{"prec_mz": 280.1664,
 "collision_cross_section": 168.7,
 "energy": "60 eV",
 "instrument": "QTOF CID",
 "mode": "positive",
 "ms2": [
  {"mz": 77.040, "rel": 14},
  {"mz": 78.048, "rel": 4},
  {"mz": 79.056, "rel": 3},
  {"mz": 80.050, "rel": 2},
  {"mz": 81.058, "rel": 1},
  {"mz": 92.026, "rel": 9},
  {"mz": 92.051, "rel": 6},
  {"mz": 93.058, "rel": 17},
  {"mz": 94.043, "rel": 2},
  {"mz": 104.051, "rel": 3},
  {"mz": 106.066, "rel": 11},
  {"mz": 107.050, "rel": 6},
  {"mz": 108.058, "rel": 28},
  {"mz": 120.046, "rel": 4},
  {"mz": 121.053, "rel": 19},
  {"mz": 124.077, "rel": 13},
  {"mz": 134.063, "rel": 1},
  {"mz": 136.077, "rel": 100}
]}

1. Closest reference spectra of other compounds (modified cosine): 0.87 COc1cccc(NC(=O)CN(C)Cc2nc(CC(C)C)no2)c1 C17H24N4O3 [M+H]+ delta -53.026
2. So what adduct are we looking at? [M+H]+
3. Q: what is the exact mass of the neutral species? 279.1583
4. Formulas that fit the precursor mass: C14H21N3O3 (+3.0 ppm), C9H22ClN7O (+6.0 ppm), C14H21F4N (-6.8 ppm), C11H25N3O3S (-9.1 ppm); 12 CHNOPSFCl formulas within 10 ppm
5. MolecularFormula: C14H21N3O3
6. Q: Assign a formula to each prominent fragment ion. 136.077 C8H10NO+, 124.077 C7H10NO+, 121.053 C7H7NO+, 108.058 C5H6N3+, 106.066 C7H8N+, 93.058 C6H7N+, 92.051 C6H6N+, 77.040 C6H5+
7. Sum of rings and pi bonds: 6
8. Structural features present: amide, methoxy, tertiary amine, benzene ring
9. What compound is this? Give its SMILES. COc1cccc(NC(=O)CN(CC(N)=O)C(C)C)c1
10. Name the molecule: 2-({[(3-methoxyphenyl)carbamoyl]methyl}(propan-2-yl)amino)acetamide
